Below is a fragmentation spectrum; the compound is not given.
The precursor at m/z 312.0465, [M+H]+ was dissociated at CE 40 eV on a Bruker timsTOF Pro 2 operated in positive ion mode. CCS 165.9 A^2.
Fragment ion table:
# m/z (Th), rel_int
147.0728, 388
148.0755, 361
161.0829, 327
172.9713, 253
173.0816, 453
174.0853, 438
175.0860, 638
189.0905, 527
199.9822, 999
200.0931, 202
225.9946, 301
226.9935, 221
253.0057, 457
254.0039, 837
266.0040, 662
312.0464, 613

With [M+H]+ as the ion type, we get M = 312.0465 - 1.0073 = 311.0392.
The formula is C11H14BrN5O (+3.4 ppm, RDBE 7).
Fragment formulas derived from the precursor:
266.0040 C9H9BrN5+, loss of C2H6O
254.0039 C8H9BrN5+, loss of C3H6O
200.0931 C10H10N5+, loss of CH5BrO
173.0816 C9H9N4+, loss of C2H6BrNO
172.9713 C5H6BrN2+, loss of C6H9N3O
Fragmentation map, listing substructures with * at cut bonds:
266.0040 *Cn1cc(Nc2ncnc(C)c2Br)cn1
254.0039 *n1cc(Nc2ncnc(C)c2Br)cn1
200.0931 *CCn1cc(Nc2ncnc(C)c2*)cn1
172.9713 *c1ncnc(C)c1Br
So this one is 5-bromo-N-[1-(2-methoxyethyl)-1H-pyrazol-4-yl]-6-methylpyrimidin-4-amine, C11H14BrN5O, with SMILES COCCn1cc(Nc2ncnc(C)c2Br)cn1.
Closely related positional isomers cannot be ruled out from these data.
